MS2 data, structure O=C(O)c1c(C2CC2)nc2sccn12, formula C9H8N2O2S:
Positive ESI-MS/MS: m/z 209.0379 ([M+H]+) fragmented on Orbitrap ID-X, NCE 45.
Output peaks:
strong (>30%): 136.022 163.033 [C8H7N2S+]
medium (5-30%): 100.009 119.061 125.017 [C5H5N2S+] 137.017 [C6H5N2S+] 138.025 [C6H6N2S+] 139.033 [C6H7N2S+] 153.012 [C6H5N2OS+] 165.048 [C8H9N2S+] 181.007 [C7H5N2O2S+] 191.028 [C9H7N2OS+] 209.038 [C9H9N2O2S+]
weak (<5%): 58.995 80.050 81.045 96.045 110.060 138.037 164.041 [C8H8N2S+]
